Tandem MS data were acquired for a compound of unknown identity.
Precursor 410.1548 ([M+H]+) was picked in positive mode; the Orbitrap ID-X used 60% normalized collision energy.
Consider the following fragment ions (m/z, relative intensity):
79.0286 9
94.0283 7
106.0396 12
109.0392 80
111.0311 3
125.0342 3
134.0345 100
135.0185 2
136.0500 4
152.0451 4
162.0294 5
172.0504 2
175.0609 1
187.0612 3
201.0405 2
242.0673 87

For [M+H]+ the neutral molecule weighs 410.1548 - 1.0073 = 409.1475.
Candidate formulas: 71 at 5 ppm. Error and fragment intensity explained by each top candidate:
C17H18F3N7O2 +0.3 ppm, 100%
C18H22F2N5O2P -1.0 ppm, 100%
C17H26F3N3OS2 +1.4 ppm, 97%
C16H25F2N3O5S -1.9 ppm, 97%
Fragment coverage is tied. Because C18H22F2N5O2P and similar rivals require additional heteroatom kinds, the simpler C17H18F3N7O2 is chosen (+0.3 ppm; RDBE 11).
Major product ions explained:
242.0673 C11H8N5O2+, loss of C6H11F3N2
134.0345 C6H4N3O+, loss of C11H15F3N4O
109.0392 C5H5N2O+, loss of C12H14F3N5O
106.0396 C5H4N3+, loss of C12H15F3N4O2
79.0286 C4H3N2+, loss of C13H16F3N5O2
Pretty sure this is Cc1c(C(=O)N2CCN(CC(F)(F)F)CC2)cnn1-c1nn2cccc2c(=O)[nH]1 - formula checks out as C17H18F3N7O2.
